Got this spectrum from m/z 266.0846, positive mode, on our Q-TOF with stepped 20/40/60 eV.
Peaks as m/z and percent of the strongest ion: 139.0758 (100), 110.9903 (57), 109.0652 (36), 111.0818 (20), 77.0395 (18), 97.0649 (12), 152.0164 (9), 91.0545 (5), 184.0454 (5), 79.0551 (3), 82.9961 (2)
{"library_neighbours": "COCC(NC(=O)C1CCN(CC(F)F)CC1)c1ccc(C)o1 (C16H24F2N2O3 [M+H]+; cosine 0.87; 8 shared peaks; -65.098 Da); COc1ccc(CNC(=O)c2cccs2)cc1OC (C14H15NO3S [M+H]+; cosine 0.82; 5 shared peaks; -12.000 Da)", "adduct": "[M+H]+", "neutral_mass": "265.0773", "formula": "C13H15NO3S", "precursor_ion": "C13H16NO3S+", "fragments": "139.0758 C8H11O2+; 111.0818 C7H11O+; 110.9903 C5H3OS+; 109.0652 C7H9O+; 77.0395 C6H5+", "groups": "amide, methoxy, furan, thiophene", "smiles": "COCC(NC(=O)c1cccs1)c1ccc(C)o1", "name": "N-[2-methoxy-1-(5-methylfuran-2-yl)ethyl]thiophene-2-carboxamide"}
